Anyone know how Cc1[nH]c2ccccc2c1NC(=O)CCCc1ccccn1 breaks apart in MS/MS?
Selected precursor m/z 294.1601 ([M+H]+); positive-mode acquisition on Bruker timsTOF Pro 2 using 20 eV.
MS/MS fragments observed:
strong (>30%): 148.076
medium (5-30%): 120.082 276.150 294.160
Collision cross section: 172.4
